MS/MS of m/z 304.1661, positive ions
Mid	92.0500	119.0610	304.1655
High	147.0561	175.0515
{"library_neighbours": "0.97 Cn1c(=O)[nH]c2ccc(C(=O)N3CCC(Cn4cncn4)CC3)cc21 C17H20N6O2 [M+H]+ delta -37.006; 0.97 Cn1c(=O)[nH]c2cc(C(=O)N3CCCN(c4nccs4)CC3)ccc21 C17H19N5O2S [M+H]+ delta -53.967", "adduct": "[M+H]+", "neutral_mass": "303.1583", "formula": "C16H21N3O3", "fragments": "175.0515 C9H7N2O2+; 147.0561 C8H7N2O+; 119.0610 C7H7N2+; 92.0500 C6H6N+", "groups": "amide, benzene ring, imidazole", "smiles": "CCN(CC1CCCO1)C(=O)c1ccc2c(c1)[nH]c(=O)n2C", "instrument": "Bruker timsTOF Pro 2", "collision_energy": "stepped 20/40/60 eV"}
